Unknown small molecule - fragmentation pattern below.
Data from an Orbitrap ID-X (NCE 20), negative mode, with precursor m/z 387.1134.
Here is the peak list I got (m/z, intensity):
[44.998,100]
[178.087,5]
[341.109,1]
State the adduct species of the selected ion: [M+HCOO]-
Monoisotopic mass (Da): 342.1150
What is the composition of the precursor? C18H19N4O4S-
What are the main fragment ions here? 178.087 C10H12NO2-
Calculated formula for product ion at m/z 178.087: C10H12NO2-
Loss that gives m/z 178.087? C8H7N3O2S
Which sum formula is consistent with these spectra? C17H18N4O2S
Total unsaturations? 11
Moieties: amide; benzene ring; thiophene
Annotation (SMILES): CC(C)Oc1ccc(C(=O)NCc2cn(-c3ccsc3)nn2)cc1
